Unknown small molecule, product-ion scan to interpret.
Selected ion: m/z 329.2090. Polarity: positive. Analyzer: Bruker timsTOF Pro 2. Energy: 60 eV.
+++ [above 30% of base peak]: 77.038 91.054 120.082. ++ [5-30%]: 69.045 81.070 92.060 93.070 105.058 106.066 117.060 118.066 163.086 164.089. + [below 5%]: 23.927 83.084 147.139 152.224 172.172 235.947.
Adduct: [M+H]+
Precursor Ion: C17H25N6O+
Diagnostic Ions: 77.038 = phenyl
Formula: C17H24N6O
Rdbe: 9
Smiles: Cc1cc(C(=O)NC2CCCCC2)ccc1NCc1nnnn1C
